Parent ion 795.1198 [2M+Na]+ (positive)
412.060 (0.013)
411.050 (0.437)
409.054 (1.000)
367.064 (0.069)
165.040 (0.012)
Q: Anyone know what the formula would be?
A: C17H14ClF3N2O3
Q: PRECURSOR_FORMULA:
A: C34H28Cl2F6N4NaO6+
Q: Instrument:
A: Bruker timsTOF Pro 2
Q: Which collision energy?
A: 60 eV
Q: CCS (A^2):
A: 266.9
